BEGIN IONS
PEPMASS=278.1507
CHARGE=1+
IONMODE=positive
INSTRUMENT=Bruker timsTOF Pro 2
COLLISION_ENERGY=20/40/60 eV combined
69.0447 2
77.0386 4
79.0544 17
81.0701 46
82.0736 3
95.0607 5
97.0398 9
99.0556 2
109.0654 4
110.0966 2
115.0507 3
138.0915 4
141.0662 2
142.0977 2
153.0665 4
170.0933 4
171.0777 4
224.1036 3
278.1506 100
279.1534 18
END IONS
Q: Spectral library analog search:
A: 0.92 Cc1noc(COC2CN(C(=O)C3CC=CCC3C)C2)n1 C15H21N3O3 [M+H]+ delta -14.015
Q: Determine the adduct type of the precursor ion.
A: [M+H]+
Q: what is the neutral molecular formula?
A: C14H19N3O3
Q: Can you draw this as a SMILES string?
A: Cc1noc(COC2CN(C(=O)C3CC=CCC3)C2)n1
